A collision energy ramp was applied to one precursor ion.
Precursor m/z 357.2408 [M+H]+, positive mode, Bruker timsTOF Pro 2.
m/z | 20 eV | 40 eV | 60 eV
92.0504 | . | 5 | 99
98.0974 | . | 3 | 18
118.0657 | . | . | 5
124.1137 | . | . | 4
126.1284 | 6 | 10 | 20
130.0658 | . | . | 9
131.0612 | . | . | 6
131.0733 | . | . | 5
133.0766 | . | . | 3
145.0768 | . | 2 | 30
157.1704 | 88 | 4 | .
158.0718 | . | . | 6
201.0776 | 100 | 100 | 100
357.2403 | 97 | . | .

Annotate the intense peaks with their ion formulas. 201.0776 C10H9N4O+; 157.1704 C9H21N2+; 126.1284 C8H16N+; 98.0974 C6H12N+; 92.0504 C6H6N+. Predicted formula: C19H28N6O. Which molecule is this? 1-methyl-1-[2-(1-methylpiperidin-2-yl)ethyl]-3-[1-(4-methylpyridin-2-yl)-1H-pyrazol-5-yl]urea. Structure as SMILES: c1cc(C)cc(-n2nccc2NC(=O)N(C)CCC2CCCCN2C)n1.
